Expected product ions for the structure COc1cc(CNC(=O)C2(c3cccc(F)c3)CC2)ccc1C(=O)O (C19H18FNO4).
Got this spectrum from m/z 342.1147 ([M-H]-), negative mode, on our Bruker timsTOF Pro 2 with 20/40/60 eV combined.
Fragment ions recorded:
**Tall** 135.0617,298.1276
**Medium** 160.0402,162.0566
CCS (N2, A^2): 200.6
